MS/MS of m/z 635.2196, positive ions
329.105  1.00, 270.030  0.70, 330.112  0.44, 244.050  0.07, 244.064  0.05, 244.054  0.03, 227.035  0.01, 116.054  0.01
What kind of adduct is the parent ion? [2M+Na]+
Neutral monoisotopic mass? 306.1150
Formula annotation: C14H18N4O2S
Determine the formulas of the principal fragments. 329.105 C14H18N4NaO2S+
Instrument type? Bruker timsTOF Pro 2
Collision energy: 60 eV
Collision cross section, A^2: 230.2
